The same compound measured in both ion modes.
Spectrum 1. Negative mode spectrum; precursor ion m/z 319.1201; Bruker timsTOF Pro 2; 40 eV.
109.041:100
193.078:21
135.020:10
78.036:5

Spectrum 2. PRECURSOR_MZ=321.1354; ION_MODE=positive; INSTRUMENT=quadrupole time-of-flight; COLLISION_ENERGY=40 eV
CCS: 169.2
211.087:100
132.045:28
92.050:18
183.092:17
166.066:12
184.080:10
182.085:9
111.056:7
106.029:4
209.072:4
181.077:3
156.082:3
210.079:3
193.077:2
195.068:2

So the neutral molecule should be 320.1274 from 319.1201 as [M-H]-, 320.1281 from 321.1354 as [M+H]+.
FORMULA	C18H16N4O2
FRAGMENTS	from the [M-H]- precursor, 193.078 C13H9N2-, 135.020 C6H3N2O2-, 109.041 C5H5N2O-, 78.036 C5H4N-
SMILES	O=C(Nc1ncccc1O)c1ccccc1NCc1cccnc1
